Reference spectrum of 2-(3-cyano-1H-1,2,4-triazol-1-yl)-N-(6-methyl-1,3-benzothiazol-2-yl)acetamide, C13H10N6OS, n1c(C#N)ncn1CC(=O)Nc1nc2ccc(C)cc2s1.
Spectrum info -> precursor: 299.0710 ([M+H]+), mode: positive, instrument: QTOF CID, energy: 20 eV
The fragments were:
96.0809 2
165.0487 17 C8H9N2S+
175.0331 9 C9H7N2S+
177.0484 30 C9H9N2S+
191.0277 10 C9H7N2OS+
203.0281 4 C10H7N2OS+
205.0434 29 C10H9N2OS+
230.0385 4
299.0715 100 C13H11N6OS+
CCS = 171.8
